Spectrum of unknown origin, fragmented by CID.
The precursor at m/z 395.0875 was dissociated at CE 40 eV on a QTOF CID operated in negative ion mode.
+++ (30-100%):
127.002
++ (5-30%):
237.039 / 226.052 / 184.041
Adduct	[M-H]-
Formula	C21H17FN2O3S
Smiles	Cc1onc(C)c1NC(=O)c1oc2ccccc2c1CSc1ccccc1F
